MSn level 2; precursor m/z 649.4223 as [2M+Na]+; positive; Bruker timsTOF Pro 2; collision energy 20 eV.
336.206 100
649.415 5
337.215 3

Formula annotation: C19H27N3O. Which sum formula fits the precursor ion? C38H54N6NaO2+.
